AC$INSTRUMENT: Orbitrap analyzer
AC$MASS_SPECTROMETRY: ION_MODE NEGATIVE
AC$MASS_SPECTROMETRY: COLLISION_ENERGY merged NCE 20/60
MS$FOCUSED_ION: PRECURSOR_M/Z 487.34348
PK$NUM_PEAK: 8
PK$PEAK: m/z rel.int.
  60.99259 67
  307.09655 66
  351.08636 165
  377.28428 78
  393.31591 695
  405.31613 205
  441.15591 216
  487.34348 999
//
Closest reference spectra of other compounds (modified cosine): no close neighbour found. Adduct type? [M-H]-. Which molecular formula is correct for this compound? C30H48O5. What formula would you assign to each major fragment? 405.31613 C29H41O-, 393.31591 C28H41O-, 377.28428 C27H37O-. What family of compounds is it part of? Lipids and lipid-like molecules > Prenol lipids. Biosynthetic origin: Terpenoids / Triterpenoids / Oleanane triterpenoids. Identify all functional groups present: carboxylic acid; alcohol. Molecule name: Caulophyllogenin. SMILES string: CC1(C)CCC2(C(=O)O)C(O)CC3(C)C(=CCC4C5(C)CCC(O)C(C)(CO)C5CCC43C)C2C1.
